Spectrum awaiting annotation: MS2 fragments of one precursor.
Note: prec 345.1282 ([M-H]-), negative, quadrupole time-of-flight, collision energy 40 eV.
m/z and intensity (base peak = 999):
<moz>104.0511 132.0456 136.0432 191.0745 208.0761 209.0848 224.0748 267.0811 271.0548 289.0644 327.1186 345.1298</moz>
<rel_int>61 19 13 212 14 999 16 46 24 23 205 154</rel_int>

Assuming [M-H]-, what neutral mass results? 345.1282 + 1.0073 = 346.1355 Da.
Accurate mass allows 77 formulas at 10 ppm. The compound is C18H22N2O3S (+1.0 ppm, 9 rings plus double bonds).
How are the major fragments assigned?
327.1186 C18H19N2O2S-, loss of water (H2O)
267.0811 C12H15N2O3S-, loss of benzene (C6H6)
209.0848 C14H11NO-, loss of C4H10NO2S
104.0511 C7H6N-, loss of C11H15NO3S
Everything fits Cc1c(NC(=O)c2ccccc2)cccc1S(=O)(=O)NC(C)(C)C, a C18H22N2O3S molecule.
